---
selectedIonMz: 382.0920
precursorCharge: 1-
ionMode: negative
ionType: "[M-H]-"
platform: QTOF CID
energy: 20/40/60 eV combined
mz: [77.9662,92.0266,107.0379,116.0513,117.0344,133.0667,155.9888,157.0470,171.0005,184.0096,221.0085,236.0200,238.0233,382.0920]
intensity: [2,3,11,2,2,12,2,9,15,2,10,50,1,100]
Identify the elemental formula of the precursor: C18H18F2NO4S-. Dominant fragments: 236.0200 C8H8F2NO3S-; 221.0085 C8H7F2O3S-; 157.0470 C8H7F2O-. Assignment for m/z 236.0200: C8H8F2NO3S-. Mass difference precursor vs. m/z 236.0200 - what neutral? C10H10O. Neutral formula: C18H19F2NO4S. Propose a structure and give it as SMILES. c1cccc2c1OCCC2CNS(=O)(=O)c1ccc(OCC(F)F)cc1.
